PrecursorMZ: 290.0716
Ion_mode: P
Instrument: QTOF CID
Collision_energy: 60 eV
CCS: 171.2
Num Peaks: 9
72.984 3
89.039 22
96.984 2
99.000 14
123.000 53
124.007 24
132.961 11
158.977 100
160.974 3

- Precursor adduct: [M+H]+
- Exact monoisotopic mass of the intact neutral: 289.0636
- Molecular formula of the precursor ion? C13H18Cl2NO2+
- Propose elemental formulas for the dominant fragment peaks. 158.977 C7H5Cl2+; 124.007 C7H5Cl+; 123.000 C7H4Cl+; 89.039 C7H5+
- formula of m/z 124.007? C7H5Cl+
- Which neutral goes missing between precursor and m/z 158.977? C6H13NO2
- Best-fit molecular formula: C13H17Cl2NO2
- How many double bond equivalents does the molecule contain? 5
- Groups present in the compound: alcohol; secondary amine; benzene ring; aryl chloride
- Suggested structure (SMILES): Clc1cc(Cl)cc(CNCC2(O)CCOCC2)c1
